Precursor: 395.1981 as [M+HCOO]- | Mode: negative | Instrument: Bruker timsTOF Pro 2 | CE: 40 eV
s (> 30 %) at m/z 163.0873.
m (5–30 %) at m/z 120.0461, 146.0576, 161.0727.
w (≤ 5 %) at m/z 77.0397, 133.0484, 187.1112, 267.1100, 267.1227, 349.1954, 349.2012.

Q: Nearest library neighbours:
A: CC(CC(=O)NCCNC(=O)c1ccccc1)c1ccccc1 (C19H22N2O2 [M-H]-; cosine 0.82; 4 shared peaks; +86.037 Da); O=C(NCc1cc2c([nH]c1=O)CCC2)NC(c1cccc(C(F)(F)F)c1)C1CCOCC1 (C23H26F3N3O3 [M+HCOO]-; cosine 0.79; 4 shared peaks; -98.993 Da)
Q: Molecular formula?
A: C22H26N2O2
Q: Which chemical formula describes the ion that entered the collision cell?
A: C23H27N2O4-
Q: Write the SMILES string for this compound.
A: O=C(NCCNC1CC2(CCCC2)Oc2ccccc21)c1ccccc1
